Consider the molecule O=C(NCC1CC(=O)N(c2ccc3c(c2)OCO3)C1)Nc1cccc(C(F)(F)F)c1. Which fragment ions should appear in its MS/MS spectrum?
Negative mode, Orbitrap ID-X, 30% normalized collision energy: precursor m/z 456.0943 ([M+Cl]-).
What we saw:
**ABUNDANT (above 30% of base peak)** 160.037
**LESS ABUNDANT (5-30%)** 259.071; 420.116
**LOW ABUNDANCE (below 5%)** 233.092
